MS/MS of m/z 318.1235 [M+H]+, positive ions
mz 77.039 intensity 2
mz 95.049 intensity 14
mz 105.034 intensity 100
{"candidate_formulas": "C19H15N3O2 (-0.6 ppm), C11H25ClNO5P (+1.1 ppm), C13H21Cl2N5 (-3.7 ppm), C16H16FN3O3 (-4.2 ppm), C13H26Cl2FNS (+4.8 ppm); 27 CHNOPSFCl formulas within 5 ppm", "formula": "C19H15N3O2", "precursor_ion": "C19H16N3O2+", "groups": "amide, benzene ring, pyridine", "smiles": "O=C(Nc1cccc(NC(=O)c2ccccc2)n1)c1ccccc1", "name": "N-(6-benzamidopyridin-2-yl)benzamide", "instrument": "Orbitrap ID-X", "collision_energy": "NCE 60%"}
